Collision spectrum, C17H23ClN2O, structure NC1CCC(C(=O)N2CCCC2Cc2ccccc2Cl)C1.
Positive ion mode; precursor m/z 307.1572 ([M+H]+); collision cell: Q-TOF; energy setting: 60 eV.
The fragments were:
125.0156 = 100 C7H6Cl+
67.0543 = 17 C5H7+
129.0704 = 17 C10H9+
116.0622 = 16 C9H8+
115.0544 = 13 C9H7+
84.0808 = 11 C5H10N+
151.0316 = 10 C9H8Cl+
112.0761 = 10 C6H10NO+
144.0933 = 7 C11H12+
89.0386 = 7 C7H5+
128.0622 = 6 C10H8+
69.0698 = 5 C5H9+
143.0860 = 3 C11H11+
65.0387 = 3 C5H5+
99.0002 = 3
Ion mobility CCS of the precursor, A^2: 167.3
